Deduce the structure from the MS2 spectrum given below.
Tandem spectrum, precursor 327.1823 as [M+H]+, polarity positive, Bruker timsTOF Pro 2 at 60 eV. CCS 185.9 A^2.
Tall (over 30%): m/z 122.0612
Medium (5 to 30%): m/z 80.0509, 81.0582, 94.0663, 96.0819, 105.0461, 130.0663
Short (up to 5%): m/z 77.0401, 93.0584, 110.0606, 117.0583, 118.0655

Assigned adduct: [M+H]+. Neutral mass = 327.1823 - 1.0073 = 326.1750 Da.
How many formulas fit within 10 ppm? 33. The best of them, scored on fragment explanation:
C11H22N10S +0.2 ppm, 100%
C18H22N4O2 +2.3 ppm, 100%
C13H23ClN8 +4.9 ppm, 100%
C13H20F2N8 -8.8 ppm, 100%
Fragment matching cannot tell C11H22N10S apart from C18H22N4O2; the correct formula is C18H22N4O2 (+2.3 ppm, RDBE 10).
Proposed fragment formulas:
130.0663 C9H8N+, loss of C9H15N3O2
122.0612 C7H8NO+, loss of C11H15N3O
105.0461 C6H5N2+, loss of C12H18N2O2
96.0819 C6H10N+, loss of C12H13N3O2
94.0663 C6H8N+, loss of C12H15N3O2
81.0582 C5H7N+, loss of C13H16N3O2
80.0509 C5H6N+, loss of C13H17N3O2
Verdict: c1(C(=O)NCC2CC(=O)N(C)C2c2ccncc2)ccc(C)n1C (formula C18H22N4O2).
Caveat: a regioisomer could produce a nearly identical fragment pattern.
